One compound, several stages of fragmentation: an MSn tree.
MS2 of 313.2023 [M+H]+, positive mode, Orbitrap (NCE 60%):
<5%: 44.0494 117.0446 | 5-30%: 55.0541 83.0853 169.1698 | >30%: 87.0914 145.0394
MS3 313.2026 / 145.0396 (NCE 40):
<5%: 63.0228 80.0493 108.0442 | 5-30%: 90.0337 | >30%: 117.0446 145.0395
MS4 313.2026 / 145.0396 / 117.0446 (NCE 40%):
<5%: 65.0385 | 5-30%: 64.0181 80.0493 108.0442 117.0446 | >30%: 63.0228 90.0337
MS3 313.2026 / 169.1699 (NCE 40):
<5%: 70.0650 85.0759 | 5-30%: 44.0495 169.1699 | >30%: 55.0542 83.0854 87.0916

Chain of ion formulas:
C18H25N4O+, minus C10H20N2 gives C8H5N2O+, minus CO gives C7H5N2+
C18H25N4O+, minus C8H4N2O gives C10H21N2+
{"formula": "C18H24N4O", "smiles": "O=C(c1c[nH]c2ncccc12)N1CCN(C2CCCCC2)CC1", "name": "1-CYCLOHEXYL-4-{1H-PYRROLO[2,3-B]PYRIDINE-3-CARBONYL}PIPERAZINE"}
